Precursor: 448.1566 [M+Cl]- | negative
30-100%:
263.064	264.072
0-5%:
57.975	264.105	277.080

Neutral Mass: 413.1870
Formula: C23H28ClN3O2
Instrument: Orbitrap ID-X
Collision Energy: 60% (normalized)
